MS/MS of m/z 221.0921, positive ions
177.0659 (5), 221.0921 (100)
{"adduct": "[M+H]+", "formula": "C11H12N2O3", "smiles": "Cc1nc2cc(C(=O)O)ccc2n1CCO", "instrument": "Orbitrap ID-X", "collision_energy": "NCE 20"}
